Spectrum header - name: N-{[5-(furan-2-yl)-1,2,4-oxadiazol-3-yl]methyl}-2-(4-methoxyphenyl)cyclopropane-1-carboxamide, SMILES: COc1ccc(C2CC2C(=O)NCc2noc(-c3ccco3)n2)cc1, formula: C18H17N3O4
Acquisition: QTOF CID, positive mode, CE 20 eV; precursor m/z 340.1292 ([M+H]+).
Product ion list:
m/z|int|assignment
121.0643|100|C8H9O+
138.0550|14|
147.0806|9|C10H11O+
163.1114|70|
166.0644|12|
175.0760|21|C11H11O2+
180.1381|80|
204.1021|76|C12H14NO2+
228.1138|11|C13H14N3O+
232.0699|12|C11H10N3O3+
232.0753|10|
340.1276|23|C18H18N3O4+
